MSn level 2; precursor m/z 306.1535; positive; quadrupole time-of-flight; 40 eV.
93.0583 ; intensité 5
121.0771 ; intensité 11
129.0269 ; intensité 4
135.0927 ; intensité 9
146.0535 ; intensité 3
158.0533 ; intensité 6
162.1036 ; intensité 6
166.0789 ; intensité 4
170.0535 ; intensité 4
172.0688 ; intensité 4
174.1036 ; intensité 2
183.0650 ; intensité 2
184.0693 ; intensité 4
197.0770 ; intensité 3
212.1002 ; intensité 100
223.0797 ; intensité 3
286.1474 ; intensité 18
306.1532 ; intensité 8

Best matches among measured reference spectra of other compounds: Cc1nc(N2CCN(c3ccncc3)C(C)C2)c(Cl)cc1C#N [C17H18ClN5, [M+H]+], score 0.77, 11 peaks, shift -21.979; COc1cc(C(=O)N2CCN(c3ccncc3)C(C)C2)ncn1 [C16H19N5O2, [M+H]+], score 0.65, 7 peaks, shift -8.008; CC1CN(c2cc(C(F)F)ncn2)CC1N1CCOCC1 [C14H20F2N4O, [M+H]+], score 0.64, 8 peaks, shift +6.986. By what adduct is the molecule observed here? [M+H]+. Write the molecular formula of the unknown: C15H17F2N5. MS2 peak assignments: 286.1474 C15H17FN5+; 212.1002 C10H12F2N3+; 166.0789 C8H9FN3+; 162.1036 C9H12N3+; 158.0533 C6H6F2N3+; 135.0927 C8H11N2+; 129.0269 C5H3F2N2+; 121.0771 C7H9N2+. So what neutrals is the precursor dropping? FH (hydrogen fluoride) to 286.1474. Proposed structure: CC1CN(c2ncc(C(F)F)cn2)CCN1c1ccncc1. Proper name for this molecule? 5-(difluoromethyl)-2-[3-methyl-4-(pyridin-4-yl)piperazin-1-yl]pyrimidine.
